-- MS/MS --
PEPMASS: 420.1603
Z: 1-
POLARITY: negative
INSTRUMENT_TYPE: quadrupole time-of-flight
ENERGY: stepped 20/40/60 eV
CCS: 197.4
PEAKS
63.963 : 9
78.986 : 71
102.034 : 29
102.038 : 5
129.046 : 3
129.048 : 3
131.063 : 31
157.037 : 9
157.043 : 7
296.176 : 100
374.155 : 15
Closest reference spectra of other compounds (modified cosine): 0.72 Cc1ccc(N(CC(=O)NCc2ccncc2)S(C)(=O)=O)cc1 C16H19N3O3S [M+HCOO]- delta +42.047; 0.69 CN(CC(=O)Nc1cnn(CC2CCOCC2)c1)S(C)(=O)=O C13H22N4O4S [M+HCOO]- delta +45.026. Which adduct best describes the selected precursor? [M+HCOO]-. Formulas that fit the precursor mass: C27H21NO (-0.6 ppm), C15H28ClF2NO5 (-0.8 ppm), C19H25N3O3S (+1.2 ppm), C13H26N7O2PS (+3.9 ppm), C24H25NOS (-9.6 ppm); 82 CHNOPSFCl formulas within 10 ppm. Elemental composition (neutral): C19H25N3O3S. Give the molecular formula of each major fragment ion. 374.155 C19H24N3O3S-, 296.176 C18H22N3O-, 157.043 C6H9N2OS-, 131.063 C8H7N2-, 102.034 C7H4N-, 78.986 CH3O2S-, 63.963 O2S-. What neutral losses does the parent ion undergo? CH2O2 (formic acid from the adduct) to 374.155. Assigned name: N-(1-{bicyclo[2.2.1]heptan-2-yl}ethyl)-2-[N-(3-cyanophenyl)methanesulfonamido]acetamide. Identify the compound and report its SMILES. CC(NC(=O)CN(c1cccc(C#N)c1)S(C)(=O)=O)C1CC2CCC1C2.
